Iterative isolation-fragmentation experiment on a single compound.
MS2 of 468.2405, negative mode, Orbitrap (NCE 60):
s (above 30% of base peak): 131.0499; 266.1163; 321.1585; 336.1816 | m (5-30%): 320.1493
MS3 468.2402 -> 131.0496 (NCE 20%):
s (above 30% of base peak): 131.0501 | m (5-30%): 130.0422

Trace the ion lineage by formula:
C28H30N5O2- -(C19H23N5O)-> C9H7O-
Q: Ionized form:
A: [M-H]-
Q: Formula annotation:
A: C28H31N5O2
Q: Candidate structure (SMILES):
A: CC1(C)C(=O)N(C2CCc3c(O)cccc32)c2nc(Nc3cccc(CN4CCCC4)c3)ncc21
